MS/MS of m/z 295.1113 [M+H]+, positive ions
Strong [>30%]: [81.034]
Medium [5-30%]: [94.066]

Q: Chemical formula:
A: C14H18N2O3S
Q: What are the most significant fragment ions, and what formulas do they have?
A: 94.066 C6H8N+; 81.034 C5H5O+
Q: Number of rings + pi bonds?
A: 7
Q: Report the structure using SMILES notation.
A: CN(Cc1ccco1)C(=O)C1CSC2(C)CCC(=O)N12
Q: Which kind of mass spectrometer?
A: Bruker timsTOF Pro 2
Q: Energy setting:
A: 60 eV
Q: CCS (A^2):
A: 161.2
